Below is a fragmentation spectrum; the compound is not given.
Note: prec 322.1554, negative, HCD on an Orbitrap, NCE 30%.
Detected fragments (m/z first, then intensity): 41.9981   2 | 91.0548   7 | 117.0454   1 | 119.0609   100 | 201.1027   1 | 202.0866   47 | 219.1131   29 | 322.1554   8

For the [M-H]- case the neutral comes to 322.1554 + 1.0073 = 323.1627 Da.
My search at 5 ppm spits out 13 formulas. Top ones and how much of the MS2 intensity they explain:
C14H22ClN7 +0.5 ppm, 99%
C9H19F2N9O2 -0.9 ppm, 99%
C19H21N3O2 -2.2 ppm, 100%
C10H23FN7O2P -2.5 ppm, 99%
C12H21N9S -4.3 ppm, 98%
Checked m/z 41.9981 again - fits CNO- under C19H21N3O2, nothing fits under C14H22ClN7.
Most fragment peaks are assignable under C19H21N3O2, so it is kept (-2.2 ppm, RDBE 11).
Explaining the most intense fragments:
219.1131 C12H15N2O2-, loss of C7H5N
202.0866 C12H12NO2-, loss of C7H8N2
119.0609 C7H7N2-, loss of C12H13NO2
Which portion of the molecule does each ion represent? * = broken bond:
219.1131 *NC(=O)C(NC(=O)c1ccccc1)C(C)C
202.0866 *C(=O)C(NC(=O)c1ccccc1)C(C)C
119.0609 *NN=Cc1ccccc1
Taken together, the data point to CC(C)C(NC(=O)c1ccccc1)C(=O)NN=Cc1ccccc1 (C19H21N3O2).
